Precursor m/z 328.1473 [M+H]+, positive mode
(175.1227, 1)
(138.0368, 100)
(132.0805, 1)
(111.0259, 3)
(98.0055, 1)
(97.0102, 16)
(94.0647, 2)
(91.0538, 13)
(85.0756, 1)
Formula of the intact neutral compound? C18H21N3OS
Can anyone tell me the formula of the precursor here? C18H22N3OS+
Formula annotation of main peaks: 138.0368 C7H8NS+; 91.0538 C7H7+
Do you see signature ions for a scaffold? 91.0538 = benzyl/tropylium
SMILES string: c1(CN2CCN(Cc3ccccc3)C(=O)C2)nc2c(s1)CCC2
Which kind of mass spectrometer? Orbitrap ID-X
Collision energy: 60% (normalized)
